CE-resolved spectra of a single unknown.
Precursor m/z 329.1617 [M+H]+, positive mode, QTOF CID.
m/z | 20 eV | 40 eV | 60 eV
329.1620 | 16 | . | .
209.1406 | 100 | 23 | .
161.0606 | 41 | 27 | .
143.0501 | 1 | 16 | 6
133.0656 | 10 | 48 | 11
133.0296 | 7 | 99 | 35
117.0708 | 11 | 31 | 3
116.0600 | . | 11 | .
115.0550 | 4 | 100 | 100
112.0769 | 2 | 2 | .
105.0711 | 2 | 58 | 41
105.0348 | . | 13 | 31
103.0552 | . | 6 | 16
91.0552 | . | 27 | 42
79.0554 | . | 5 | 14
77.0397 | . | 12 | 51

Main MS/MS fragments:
161.0606 C10H9O2+; 143.0501 C10H7O+; 133.0656 C9H9O+; 133.0296 C8H5O2+; 117.0708 C9H9+; 115.0550 C9H7+; 105.0711 C8H9+; 105.0348 C7H5O+
MolecularFormula:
C17H20N4O3
Best-matching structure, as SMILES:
COC1CN(C(=O)c2ccccc2OC2CC2)CC1c1c[nH]nn1
Which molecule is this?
4-[(3S,4S)-1-(2-cyclopropoxybenzoyl)-4-methoxypyrrolidin-3-yl]-1H-1,2,3-triazole
